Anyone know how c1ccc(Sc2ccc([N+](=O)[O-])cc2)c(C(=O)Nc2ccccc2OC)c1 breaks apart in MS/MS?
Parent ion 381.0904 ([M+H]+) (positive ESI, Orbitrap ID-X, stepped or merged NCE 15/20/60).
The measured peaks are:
m/z 183.0264 intensiteit 40 "C12H7S+"
m/z 184.0342 intensiteit 603 "C12H8S+"
m/z 200.0290 intensiteit 74 "C12H8OS+"
m/z 211.0214 intensiteit 163 "C13H7OS+"
m/z 212.0291 intensiteit 614 "C13H8OS+"
m/z 244.0191 intensiteit 67
m/z 258.0219 intensiteit 999 "C13H8NO3S+"
m/z 381.0902 intensiteit 23 "C20H17N2O4S+"
